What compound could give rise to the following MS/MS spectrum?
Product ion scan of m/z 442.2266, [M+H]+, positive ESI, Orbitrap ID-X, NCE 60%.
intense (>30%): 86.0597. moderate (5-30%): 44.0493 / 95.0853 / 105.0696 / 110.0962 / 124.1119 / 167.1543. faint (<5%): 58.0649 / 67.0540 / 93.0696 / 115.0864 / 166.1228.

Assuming [M+H]+, what neutral mass results? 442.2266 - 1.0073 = 441.2193 Da.
54 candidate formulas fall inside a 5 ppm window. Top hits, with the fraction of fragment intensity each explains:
C23H31N5O2S -1.2 ppm, 100%
C20H29F2N5O4 +1.3 ppm, 100%
C17H30F3N5O5 -1.3 ppm, 100%
C25H32ClN3O2 +2.3 ppm, 100%
C24H32N3O3P +2.7 ppm, 100%
Although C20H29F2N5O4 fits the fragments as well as C23H31N5O2S does, the formula is C23H31N5O2S (-1.2 ppm, RDBE 11).
Observed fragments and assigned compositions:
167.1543 C10H19N2+, loss of C13H13N3O2S
124.1119 C8H14N+, loss of C15H18N4O2S
105.0696 C8H9+, loss of C15H23N5O2S
95.0853 C7H11+, loss of C16H21N5O2S
86.0597 C4H8NO+, loss of C19H24N4OS
Give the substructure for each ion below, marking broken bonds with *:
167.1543 *CN1CCN(*)C2(CCCCC2)C1
105.0696 *Cc1ccc(C)cc1
95.0853 *CC1(*)CCCCC1
86.0597 *CCN(*)C(C)=O
Assigned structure CC(=O)N1CCN(Cc2nnc(C(=O)NCc3ccc(C)cc3)s2)CC12CCCCC2; molecular formula C23H31N5O2S.
